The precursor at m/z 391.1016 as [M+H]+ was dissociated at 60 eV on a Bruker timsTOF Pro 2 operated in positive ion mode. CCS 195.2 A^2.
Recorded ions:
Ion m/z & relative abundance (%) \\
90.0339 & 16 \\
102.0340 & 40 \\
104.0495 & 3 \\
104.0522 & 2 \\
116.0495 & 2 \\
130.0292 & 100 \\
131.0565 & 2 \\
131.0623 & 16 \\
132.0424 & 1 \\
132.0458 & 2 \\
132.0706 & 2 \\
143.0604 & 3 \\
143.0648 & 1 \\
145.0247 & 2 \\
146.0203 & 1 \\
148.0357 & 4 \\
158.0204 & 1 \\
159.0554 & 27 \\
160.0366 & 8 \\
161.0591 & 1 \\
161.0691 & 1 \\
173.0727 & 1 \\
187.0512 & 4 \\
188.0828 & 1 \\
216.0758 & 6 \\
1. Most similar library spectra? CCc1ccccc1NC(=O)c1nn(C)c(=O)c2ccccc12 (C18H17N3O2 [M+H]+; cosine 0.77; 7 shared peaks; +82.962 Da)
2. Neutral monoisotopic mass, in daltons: 390.0940
3. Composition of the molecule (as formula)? C18H13F3N4O3
4. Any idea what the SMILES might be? Cn1nc(C(=O)NCC(=O)Nc2ccc(F)c(F)c2F)c2ccccc2c1=O
5. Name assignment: 2-[(3-methyl-4-oxo-3,4-dihydrophthalazin-1-yl)formamido]-N-(2,3,4-trifluorophenyl)acetamide
